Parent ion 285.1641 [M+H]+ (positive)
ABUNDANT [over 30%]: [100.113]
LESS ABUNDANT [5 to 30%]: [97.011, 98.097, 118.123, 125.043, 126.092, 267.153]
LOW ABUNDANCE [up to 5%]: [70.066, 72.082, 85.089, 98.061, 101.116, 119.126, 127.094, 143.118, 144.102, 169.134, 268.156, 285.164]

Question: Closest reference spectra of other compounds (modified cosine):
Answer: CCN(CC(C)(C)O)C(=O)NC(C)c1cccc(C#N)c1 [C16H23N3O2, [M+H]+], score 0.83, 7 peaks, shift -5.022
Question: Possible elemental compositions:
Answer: C22H20 (+1.1 ppm), C19H21FO (-2.9 ppm), C14H24N2O2S (+3.4 ppm), C9H25ClN6S (+6.4 ppm), C16H22F2O2 (-6.9 ppm); 19 CHNOPSFCl formulas within 10 ppm
Question: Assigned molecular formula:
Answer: C14H24N2O2S
Question: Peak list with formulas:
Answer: 267.153 C14H23N2OS+; 126.092 C7H12NO+; 118.123 C6H16NO+; 100.113 C6H14N+; 97.011 C5H5S+
Question: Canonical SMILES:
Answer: CCN(CC(C)(C)O)C(=O)NC(C)Cc1ccsc1
Question: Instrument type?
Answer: Bruker timsTOF Pro 2
Question: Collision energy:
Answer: stepped 20/40/60 eV
Question: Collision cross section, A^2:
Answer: 164.6
